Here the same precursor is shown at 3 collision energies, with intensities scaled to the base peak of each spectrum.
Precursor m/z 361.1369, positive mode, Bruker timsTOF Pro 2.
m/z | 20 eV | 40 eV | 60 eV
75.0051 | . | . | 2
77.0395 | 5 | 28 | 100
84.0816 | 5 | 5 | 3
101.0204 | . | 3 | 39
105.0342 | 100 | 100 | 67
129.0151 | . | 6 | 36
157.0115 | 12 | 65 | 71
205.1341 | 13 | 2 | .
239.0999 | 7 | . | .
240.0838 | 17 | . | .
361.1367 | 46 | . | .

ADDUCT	[M+H]+
FRAGMENTS	240.0838 C12H12F2NO2+, 205.1341 C12H17N2O+, 157.0115 C7H3F2O2+, 129.0151 C6H3F2O+, 101.0204 C5H3F2+
FORMULA	C19H18F2N2O3
SMILES	O=C(NC1CCN(C(=O)c2cc(F)c(O)c(F)c2)CC1)c1ccccc1
